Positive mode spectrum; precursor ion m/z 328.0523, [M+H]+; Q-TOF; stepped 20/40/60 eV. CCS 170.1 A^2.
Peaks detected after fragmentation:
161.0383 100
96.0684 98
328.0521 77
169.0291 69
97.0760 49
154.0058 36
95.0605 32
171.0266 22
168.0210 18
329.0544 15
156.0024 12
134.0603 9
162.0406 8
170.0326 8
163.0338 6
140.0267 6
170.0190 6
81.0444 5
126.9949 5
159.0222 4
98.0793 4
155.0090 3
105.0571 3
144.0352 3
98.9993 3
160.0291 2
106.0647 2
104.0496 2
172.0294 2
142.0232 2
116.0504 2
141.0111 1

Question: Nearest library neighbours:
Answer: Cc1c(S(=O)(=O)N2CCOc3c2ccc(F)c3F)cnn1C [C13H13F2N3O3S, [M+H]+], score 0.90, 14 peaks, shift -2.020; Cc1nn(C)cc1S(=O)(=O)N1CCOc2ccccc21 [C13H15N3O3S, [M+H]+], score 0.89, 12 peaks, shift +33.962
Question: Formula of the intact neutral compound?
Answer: C13H14ClN3O3S
Question: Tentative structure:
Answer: Cc1n[nH]c(C)c1S(=O)(=O)N1CCOc2ccc(Cl)cc21
Question: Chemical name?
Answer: 6-chloro-4-[(3,5-dimethyl-1H-pyrazol-4-yl)sulfonyl]-3,4-dihydro-2H-1,4-benzoxazine
